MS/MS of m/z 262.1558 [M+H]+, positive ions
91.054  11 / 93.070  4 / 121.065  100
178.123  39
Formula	C14H19N3O2
Fragments	178.123 C11H16NO+; 121.065 C8H9O+; 93.070 C7H9+; 91.054 C7H7+
Smiles	COc1ccccc1CN(C)C(C)c1nc(C)no1
Name	[(2-methoxyphenyl)methyl](methyl)[1-(3-methyl-1,2,4-oxadiazol-5-yl)ethyl]amine
Instrument	Bruker timsTOF Pro 2
Collision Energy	20 eV
Ccs	157.3
